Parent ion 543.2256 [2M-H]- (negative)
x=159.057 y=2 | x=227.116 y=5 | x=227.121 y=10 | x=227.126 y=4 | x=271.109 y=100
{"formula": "C15H16N2O3", "groups": "carboxylic acid, amide, benzene ring, indole, piperidine", "smiles": "O=C(O)C1CCN(C(=O)c2cccc3cc[nH]c23)CC1", "instrument": "Bruker timsTOF Pro 2", "collision_energy": "40 eV", "ccs": "223.0"}
